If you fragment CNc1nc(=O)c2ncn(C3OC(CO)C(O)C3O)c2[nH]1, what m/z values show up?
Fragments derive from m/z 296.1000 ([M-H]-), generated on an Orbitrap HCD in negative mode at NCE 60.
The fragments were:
high (>30%): 133.0148 106.0279 [C4H2N4-] 164.0568 149.0334 121.0513 [C4H9O4-] | mid (5-30%): 41.9981 [CNO-]
